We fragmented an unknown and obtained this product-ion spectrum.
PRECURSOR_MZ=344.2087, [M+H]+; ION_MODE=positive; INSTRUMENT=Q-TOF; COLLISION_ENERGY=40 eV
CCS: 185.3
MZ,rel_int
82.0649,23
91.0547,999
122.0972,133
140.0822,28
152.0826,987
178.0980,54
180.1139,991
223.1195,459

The [M+H]+ assignment implies a neutral mass of 344.2087 - 1.0073 = 343.2014 Da.
Tolerance 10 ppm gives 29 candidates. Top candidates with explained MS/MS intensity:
C18H25N5O2 +1.7 ppm, 100%
C13H26ClN9 +4.2 ppm, 100%
C17H29NO6 +5.6 ppm, 100%
Fragment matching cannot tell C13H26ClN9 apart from C18H25N5O2; the correct formula is C18H25N5O2 (+1.7 ppm, RDBE 9).
Fragment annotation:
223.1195 C10H15N4O2+, loss of C8H11N
180.1139 C9H14N3O+, loss of C9H12N2O
178.0980 C9H12N3O+, loss of C9H14N2O
152.0826 C7H10N3O+, loss of C11H16N2O
122.0972 C8H12N+, loss of C10H14N4O2
91.0547 C7H7+, loss of C11H19N5O2; benzyl/tropylium
Fragmentation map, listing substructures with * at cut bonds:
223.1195 *C(=O)NCCCn1nc2n(c1=O)CCCC2
180.1139 *CCCn1nc2n(c1=O)CCCC2
178.0980 *CCCn1nc2n(c1=O)CCCC2
152.0826 *Cn1nc2n(c1=O)CCCC2
In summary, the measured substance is CN(Cc1ccccc1)C(=O)NCCCn1nc2n(c1=O)CCCC2, of composition C18H25N5O2.
